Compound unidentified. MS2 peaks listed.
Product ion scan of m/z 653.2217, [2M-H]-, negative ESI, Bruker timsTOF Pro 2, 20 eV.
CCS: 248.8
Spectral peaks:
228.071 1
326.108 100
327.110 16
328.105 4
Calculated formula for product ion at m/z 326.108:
C15H20NO5S-
Elemental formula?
C15H21NO5S
Predicted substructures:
carboxylic acid; methoxy; sulfonamide; benzene ring
Inferred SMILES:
COc1cc(C)c(S(=O)(=O)N(C)C2CC(C(=O)O)C2)c(C)c1
